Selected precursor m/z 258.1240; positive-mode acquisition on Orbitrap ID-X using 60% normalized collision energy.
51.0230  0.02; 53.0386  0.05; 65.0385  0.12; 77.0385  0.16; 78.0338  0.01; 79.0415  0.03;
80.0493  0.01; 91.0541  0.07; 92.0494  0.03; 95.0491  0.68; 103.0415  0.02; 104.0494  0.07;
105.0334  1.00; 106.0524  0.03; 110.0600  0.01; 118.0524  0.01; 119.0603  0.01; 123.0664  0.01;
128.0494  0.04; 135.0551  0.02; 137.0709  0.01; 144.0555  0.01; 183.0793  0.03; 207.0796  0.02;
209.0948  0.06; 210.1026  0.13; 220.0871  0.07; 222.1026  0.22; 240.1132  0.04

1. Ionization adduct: [M+H]+
2. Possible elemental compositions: C14H15N3O2 (+1.2 ppm), C9H18F3N3S (-2.4 ppm), C11H16FN3O3 (-3.3 ppm), C9H16ClN7 (+4.5 ppm); 8 CHNOPSFCl formulas within 5 ppm
3. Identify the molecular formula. C14H15N3O2
4. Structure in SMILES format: O1CCCC1c1cc(NC(=O)c2ccccc2)[nH]n1
